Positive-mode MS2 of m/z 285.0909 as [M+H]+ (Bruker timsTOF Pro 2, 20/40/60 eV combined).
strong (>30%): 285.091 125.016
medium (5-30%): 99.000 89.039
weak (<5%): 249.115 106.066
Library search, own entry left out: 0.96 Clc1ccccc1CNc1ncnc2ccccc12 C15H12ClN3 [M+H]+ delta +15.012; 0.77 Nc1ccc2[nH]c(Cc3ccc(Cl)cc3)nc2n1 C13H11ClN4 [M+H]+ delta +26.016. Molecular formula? C15H13ClN4. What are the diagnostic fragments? 125.016 = chlorobenzyl. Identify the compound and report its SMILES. c1(N)nc(NCc2ccc(Cl)cc2)c2ccccc2n1.
